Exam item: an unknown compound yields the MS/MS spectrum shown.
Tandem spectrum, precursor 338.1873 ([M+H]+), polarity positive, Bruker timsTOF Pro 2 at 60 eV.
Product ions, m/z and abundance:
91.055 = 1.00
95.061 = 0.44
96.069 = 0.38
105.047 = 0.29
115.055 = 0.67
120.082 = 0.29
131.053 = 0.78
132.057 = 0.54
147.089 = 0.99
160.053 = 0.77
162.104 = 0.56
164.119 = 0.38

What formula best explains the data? C20H23N3O2. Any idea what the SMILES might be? COc1ccccc1C1CC1C(=O)Nc1ccc(N2CCCC2)cn1.
